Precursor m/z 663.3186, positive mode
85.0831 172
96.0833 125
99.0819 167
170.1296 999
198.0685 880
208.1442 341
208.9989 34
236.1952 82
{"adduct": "[2M+H]+", "formula": "C14H25N3O4S", "precursor_ion": "C28H51N6O8S2+", "fragments": "198.0685 C8H12N3OS+, 170.1296 C8H16N3O+, 99.0819 C6H11O+", "groups": "methoxy, sulfonamide, urea, piperidine", "smiles": "COCC1(S(=O)(=O)N2CCCC(N3CCNC3=O)C2)CCC1", "name": "1-(1-{[1-(methoxymethyl)cyclobutyl]sulfonyl}piperidin-3-yl)imidazolidin-2-one", "instrument": "Bruker timsTOF Pro 2", "collision_energy": "60 eV", "ccs": "254.9"}
